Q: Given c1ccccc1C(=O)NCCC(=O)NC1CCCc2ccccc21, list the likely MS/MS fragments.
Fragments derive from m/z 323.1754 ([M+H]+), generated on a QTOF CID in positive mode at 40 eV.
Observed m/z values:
30-100%: 105.034 [C7H5O+], 131.086 [C10H11+] | 5-30%: 91.054 [C7H7+], 134.060 [C8H8NO+], 176.071 [C10H10NO2+] | 0-5%: 77.039 [C6H5+], 116.062 [C9H8+], 129.070 [C10H9+]
Collision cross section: 185.9
